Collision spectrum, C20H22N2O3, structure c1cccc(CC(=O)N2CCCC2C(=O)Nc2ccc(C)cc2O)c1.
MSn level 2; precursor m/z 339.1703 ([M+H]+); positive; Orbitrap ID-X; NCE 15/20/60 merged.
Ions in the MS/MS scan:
#m/z	интенсивность	отнесение
70.0649	100	C4H8N+
91.0540	20	C7H7+
188.1070	56	C12H14NO+
216.1021	35	C13H14NO2+
